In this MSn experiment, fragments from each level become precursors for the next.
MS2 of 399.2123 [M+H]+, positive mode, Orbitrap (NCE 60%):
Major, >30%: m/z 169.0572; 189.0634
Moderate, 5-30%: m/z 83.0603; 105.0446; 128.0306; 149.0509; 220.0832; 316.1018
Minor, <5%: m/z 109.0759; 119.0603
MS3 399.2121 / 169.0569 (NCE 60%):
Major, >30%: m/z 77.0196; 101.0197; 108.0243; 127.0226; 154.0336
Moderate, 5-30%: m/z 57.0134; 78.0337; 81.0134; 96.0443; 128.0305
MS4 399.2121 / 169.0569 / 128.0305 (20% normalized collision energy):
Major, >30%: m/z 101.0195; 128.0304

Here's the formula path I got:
C18H26F3N6O+, minus C10H19FN4O gives C8H7F2N2+, minus C2H3N gives C6H4F2N+
{"formula": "C18H25F3N6O", "smiles": "CCCN(CCC)C(=O)c1cc2n(n1)C(C(F)(F)F)CC(c1cnn(C)c1)N2"}
